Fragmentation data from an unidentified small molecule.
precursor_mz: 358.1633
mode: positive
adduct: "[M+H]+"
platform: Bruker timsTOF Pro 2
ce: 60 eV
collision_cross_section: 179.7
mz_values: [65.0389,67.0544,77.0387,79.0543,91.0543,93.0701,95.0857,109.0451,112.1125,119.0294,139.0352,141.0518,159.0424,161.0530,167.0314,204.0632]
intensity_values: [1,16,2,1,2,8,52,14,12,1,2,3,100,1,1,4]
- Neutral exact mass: 357.1552
- Which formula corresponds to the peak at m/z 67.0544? C5H7+
- Formula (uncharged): C18H22F3NO3
- Groups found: ester, amide, methoxy, benzene ring, trifluoromethyl
- SMILES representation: COC(=O)C1(CNC(=O)Cc2ccc(C(F)(F)F)cc2)CCCCC1
- Title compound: methyl 1-({2-[4-(trifluoromethyl)phenyl]acetamido}methyl)cyclohexane-1-carboxylate
